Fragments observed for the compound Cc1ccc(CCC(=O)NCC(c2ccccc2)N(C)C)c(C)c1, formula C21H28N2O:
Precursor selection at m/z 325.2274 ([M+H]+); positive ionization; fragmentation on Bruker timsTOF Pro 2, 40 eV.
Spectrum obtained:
FAINT (below 5%): 93.070 [C7H9+],91.054 [C7H7+]. MODERATE (5-30%): 133.102 [C10H13+],103.054 [C8H7+]. INTENSE (above 30% of base peak): 120.081 [C8H10N+],119.086 [C9H11+].
CCS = 177.8
